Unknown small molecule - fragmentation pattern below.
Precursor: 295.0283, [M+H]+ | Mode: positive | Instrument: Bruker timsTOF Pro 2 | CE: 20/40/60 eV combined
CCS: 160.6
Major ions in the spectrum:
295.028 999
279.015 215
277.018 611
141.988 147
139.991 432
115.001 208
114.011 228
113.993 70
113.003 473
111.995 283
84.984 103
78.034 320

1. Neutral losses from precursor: H2O (water) to 277.018
2. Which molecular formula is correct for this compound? C13H8ClFN2O3
3. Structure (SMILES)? O=C(O)c1cc(NC(=O)c2ccncc2Cl)ccc1F
4. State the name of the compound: 5-(3-chloropyridine-4-amido)-2-fluorobenzoic acid
